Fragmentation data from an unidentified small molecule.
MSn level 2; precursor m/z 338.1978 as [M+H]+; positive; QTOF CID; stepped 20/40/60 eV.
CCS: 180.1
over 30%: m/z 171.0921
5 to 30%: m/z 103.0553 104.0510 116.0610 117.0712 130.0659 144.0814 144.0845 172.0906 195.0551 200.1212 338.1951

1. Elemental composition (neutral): C19H23N5O
2. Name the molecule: [(3-methyl-1-phenyl-1H-pyrazol-4-yl)methyl]({[(2S,3R)-2-(1H-pyrazol-4-yl)oxolan-3-yl]methyl})amine
3. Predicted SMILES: c1(C)nn(-c2ccccc2)cc1CNCC1CCOC1c1cn[nH]c1
